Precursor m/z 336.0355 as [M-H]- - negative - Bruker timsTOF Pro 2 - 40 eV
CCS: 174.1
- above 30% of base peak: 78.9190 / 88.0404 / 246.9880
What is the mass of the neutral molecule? 337.0426. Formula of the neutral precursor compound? C14H16BrN3O2. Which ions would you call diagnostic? 78.9190 = bromide. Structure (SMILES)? COCC(=O)NC(C)c1nc(-c2ccc(Br)cc2)c[nH]1.
